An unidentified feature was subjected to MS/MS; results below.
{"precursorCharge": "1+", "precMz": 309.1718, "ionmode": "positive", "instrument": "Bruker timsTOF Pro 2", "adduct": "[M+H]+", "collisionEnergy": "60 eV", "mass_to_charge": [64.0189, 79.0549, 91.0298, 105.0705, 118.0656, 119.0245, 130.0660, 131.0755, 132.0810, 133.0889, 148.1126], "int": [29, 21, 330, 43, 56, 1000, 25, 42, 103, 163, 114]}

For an [M+H]+ ion, the uncharged species has mass 309.1718 - 1.0073 = 308.1645 Da.
Note: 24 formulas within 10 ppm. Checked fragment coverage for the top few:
C15H21FN4O2 -1.1 ppm, 100%
C18H20N4O +2.6 ppm, 98%
C16H25N2O2P -2.7 ppm, 98%
Fragment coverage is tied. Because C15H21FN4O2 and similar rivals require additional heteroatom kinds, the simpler C18H20N4O is chosen (+2.6 ppm; RDBE 11).
How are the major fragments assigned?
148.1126 C10H14N+, loss of C8H7N3O
133.0889 C9H11N+, loss of C9H10N3O
132.0810 C9H10N+, loss of C9H11N3O
119.0245 C6H3N2O+, loss of C12H18N2
118.0656 C8H8N+, loss of C10H13N3O
105.0705 C8H9+, loss of C10H12N4O
91.0298 C5H3N2+, loss of C13H18N2O
Putative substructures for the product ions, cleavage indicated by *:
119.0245 *C(=O)c1c[nH]c(C#N)c1
118.0656 *N(*)c1cc(C)ccc1C
105.0705 *c1cc(C)ccc1C
91.0298 *c1c[nH]c(C#N)c1
We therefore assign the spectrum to Cc1ccc(C)c(N2CCN(C(=O)c3c[nH]c(C#N)c3)CC2)c1, a compound of formula C18H20N4O.
